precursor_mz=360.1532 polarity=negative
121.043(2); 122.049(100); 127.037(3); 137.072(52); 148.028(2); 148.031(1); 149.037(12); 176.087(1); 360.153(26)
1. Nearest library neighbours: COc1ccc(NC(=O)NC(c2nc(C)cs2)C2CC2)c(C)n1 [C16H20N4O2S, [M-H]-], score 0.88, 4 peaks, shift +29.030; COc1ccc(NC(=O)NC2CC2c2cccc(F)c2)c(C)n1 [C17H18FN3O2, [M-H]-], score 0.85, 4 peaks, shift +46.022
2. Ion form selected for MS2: [M-H]-
3. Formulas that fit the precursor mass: C19H21F2N3O2 (+0.8 ppm), C9H19F4N9O2 (+1.9 ppm), C12H18F3N9O (+5.1 ppm), C12H26F3N5S2 (+6.4 ppm), C21H28ClNS (-7.3 ppm); 65 CHNOPSFCl formulas within 10 ppm
4. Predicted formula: C19H21F2N3O2
5. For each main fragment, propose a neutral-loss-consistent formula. 149.037 C7H5N2O2-, 137.072 C7H9N2O-, 122.049 C6H6N2O-
6. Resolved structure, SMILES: COc1ccc(NC(=O)N2CCCC(c3cc(F)ccc3F)C2)c(C)n1
7. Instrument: Bruker timsTOF Pro 2
8. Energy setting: stepped 20/40/60 eV
9. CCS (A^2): 189.6
